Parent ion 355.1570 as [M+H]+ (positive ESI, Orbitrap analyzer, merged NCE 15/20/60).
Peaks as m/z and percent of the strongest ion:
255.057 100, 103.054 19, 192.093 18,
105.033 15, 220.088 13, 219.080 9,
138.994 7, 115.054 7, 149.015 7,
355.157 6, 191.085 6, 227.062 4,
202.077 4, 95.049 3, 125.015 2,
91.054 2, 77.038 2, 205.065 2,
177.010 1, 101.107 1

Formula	C21H23ClN2O
Smiles	c1(C2=C(N3CCN(C)CC3)c3ccc(Cl)cc3OCC2)ccccc1
